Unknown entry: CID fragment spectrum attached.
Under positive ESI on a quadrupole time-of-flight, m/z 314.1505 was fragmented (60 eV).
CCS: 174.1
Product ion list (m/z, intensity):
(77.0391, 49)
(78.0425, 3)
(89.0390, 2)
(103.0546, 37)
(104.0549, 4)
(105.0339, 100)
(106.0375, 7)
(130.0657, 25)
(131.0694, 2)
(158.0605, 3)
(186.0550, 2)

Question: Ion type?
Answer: [M+H]+
Question: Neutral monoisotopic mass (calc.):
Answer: 313.1426
Question: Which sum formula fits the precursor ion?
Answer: C17H20N3O3+
Question: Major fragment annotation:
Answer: 130.0657 C9H8N+, 77.0391 C6H5+
Question: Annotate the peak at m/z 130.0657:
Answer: C9H8N+
Question: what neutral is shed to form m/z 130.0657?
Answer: C8H12N2O3
Question: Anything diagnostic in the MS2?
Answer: 77.0391 = phenyl
Question: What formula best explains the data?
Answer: C17H19N3O3
Question: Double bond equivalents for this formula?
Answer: 10
Question: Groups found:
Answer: amide; benzene ring; pyrrolidine
Question: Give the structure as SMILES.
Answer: Cc1nc(C(=O)N2CC(C)C(C(N)=O)C2)c(-c2ccccc2)o1
